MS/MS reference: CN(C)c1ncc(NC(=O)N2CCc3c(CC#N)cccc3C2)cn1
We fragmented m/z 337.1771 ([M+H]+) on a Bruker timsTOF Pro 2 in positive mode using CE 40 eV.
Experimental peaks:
122.0356 5
150.0545 12
163.0626 7
165.0778 100
